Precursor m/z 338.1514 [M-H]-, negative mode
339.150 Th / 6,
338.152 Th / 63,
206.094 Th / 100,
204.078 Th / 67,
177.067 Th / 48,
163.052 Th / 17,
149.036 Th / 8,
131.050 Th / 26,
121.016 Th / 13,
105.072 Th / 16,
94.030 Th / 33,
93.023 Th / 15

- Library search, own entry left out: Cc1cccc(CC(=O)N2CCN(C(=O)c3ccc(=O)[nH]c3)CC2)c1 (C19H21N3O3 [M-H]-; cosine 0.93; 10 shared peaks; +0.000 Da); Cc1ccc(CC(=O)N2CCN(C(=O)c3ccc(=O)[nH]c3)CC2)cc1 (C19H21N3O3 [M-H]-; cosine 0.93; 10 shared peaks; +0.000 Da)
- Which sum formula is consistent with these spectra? C19H21N3O3
- Structure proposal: Cc1ccccc1CC(=O)N1CCN(C(=O)c2ccc(=O)[nH]c2)CC1
- Identify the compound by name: 5-{4-[2-(2-methylphenyl)acetyl]piperazine-1-carbonyl}-1,2-dihydropyridin-2-one
- Which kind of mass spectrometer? Bruker timsTOF Pro 2
- CE: 40 eV
- Collision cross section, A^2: 193.8
